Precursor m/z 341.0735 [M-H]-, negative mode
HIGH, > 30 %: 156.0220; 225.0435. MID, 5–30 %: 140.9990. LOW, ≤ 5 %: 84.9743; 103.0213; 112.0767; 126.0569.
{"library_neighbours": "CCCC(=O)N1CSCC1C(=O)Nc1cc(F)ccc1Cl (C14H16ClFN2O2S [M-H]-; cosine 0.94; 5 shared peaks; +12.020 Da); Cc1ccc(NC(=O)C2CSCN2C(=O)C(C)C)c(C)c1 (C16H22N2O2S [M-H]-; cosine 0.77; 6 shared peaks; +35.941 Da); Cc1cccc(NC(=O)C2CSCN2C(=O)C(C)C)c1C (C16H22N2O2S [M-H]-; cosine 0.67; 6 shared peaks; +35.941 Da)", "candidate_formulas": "C15H19ClN2O3S (+0.8 ppm), C15H17Cl2FN4 (-1.9 ppm), C11H19ClN2O8 (-6.5 ppm); 106 CHNOPSFCl formulas within 10 ppm", "formula": "C15H19ClN2O3S", "fragments": "225.0435 C10H10ClN2O2-, 156.0220 C7H7ClNO-, 112.0767 C6H10NO-", "groups": "amide, methoxy, thioether, benzene ring, aryl chloride", "smiles": "CCCC(=O)N1CSCC1C(=O)Nc1cc(OC)ccc1Cl", "instrument": "Bruker timsTOF Pro 2", "collision_energy": "40 eV", "ccs": "178.5"}
